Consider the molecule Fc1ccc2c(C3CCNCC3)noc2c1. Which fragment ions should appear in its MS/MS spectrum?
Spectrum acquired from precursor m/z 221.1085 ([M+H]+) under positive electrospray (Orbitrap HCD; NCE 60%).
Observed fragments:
• Mz:42.0337, h:13
• Mz:55.0539, h:37
• Mz:56.0492, h:57
• Mz:67.0538, h:20
• Mz:80.0491, h:19
• Mz:82.0647, h:43
• Mz:84.0804, h:45
• Mz:93.0569, h:13
• Mz:94.0647, h:94
• Mz:95.0725, h:100
• Mz:98.0396, h:15
• Mz:150.0347, h:8
